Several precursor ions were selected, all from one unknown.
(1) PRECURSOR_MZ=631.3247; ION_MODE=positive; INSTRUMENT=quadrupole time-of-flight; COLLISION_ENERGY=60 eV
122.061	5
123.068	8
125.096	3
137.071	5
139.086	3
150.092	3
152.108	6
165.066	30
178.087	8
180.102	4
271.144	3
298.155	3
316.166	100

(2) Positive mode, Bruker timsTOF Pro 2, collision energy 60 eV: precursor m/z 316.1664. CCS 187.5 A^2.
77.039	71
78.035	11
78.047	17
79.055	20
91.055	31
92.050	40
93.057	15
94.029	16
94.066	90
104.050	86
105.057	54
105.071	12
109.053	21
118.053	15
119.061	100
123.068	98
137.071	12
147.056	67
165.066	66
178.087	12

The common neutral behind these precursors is 315.1587 from 631.3247 as [2M+H]+; 315.1591 from 316.1664 as [M+H]+.
Best-fit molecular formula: C17H21N3O3
Product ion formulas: from the [M+H]+ precursor, 147.056 C8H7N2O+, 123.068 C7H9NO+, 119.061 C7H7N2+, 104.050 C7H6N+, 94.066 C6H8N+
Deduced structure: Cc1cc(CNC(=O)c2noc3c2CC(C)(C)CC3)cc(=O)[nH]1
